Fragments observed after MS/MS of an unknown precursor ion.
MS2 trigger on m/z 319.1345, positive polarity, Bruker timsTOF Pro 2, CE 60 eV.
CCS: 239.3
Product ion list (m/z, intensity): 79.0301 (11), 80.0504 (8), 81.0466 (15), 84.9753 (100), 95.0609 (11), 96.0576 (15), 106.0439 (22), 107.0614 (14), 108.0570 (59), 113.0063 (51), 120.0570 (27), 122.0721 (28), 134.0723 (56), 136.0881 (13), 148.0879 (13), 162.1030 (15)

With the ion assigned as [M+H]+, the free molecule has mass 319.1345 - 1.0073 = 318.1272.
Taking C14H18N6OS from the 53 candidates at 10 ppm (+3.0 ppm error, RDBE 9).
Reading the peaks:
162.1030 C9H12N3+, loss of C5H7N3OS
148.0879 C8H10N3+, loss of C6H9N3OS
134.0723 C7H8N3+, loss of C7H11N3OS
122.0721 C6H8N3+, loss of C8H11N3OS
120.0570 C6H6N3+, loss of C8H13N3OS
108.0570 C5H6N3+, loss of C9H13N3OS
107.0614 C6H7N2+, loss of C8H12N4OS
Fragment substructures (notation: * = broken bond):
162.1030 *CCCN(CC*)c1cccnn1
The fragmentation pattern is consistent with CCc1nnsc1C(=O)N1CCCN(c2cccnn2)CC1, formula C14H18N6OS.
